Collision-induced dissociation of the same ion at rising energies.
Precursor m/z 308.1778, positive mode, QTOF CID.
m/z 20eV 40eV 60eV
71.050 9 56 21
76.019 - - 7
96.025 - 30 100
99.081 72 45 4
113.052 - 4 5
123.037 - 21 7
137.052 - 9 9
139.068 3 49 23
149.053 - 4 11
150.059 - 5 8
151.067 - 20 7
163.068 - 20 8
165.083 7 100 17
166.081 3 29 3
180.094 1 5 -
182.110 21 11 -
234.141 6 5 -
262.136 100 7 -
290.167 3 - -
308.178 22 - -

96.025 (C5H3FN+) becomes the base peak at high energy, while 262.136 (C14H17FN3O+) holds that role at low energy.
- Ion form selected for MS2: [M+H]+
- MS2 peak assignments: 262.136 C14H17FN3O+, 182.110 C9H13FN3+, 166.081 C8H9FN3+, 165.083 C9H10FN2+, 163.068 C9H8FN2+, 151.067 C8H8FN2+, 149.053 C8H6FN2+, 139.068 C7H8FN2+
- What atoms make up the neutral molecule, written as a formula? C16H22FN3O2
- Structural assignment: CCOC1(C(=O)N2CCN(c3cccc(F)n3)CC2)CCC1
